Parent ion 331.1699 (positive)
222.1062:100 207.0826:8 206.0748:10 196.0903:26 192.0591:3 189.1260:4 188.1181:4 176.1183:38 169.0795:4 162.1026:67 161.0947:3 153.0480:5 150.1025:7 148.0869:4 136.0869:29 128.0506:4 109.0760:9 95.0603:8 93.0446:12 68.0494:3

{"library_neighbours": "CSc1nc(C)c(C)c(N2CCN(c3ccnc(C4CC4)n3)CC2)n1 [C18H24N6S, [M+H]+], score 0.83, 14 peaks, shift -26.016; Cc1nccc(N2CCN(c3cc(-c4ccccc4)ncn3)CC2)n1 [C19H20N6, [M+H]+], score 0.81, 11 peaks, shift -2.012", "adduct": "[M+H]+", "formula": "C16H22N6S", "fragments": "222.1062 C11H16N3S+, 196.0903 C9H14N3S+, 176.1183 C10H14N3+, 162.1026 C9H12N3+, 136.0869 C7H10N3+", "rdbe": "9", "smiles": "c1c(CC)nc(SC)nc1N1CCN(c2ccnc(C)n2)CC1", "name": "4-ethyl-6-[4-(2-methylpyrimidin-4-yl)piperazin-1-yl]-2-(methylsulfanyl)pyrimidine", "instrument": "Orbitrap ID-X", "collision_energy": "NCE 60%"}
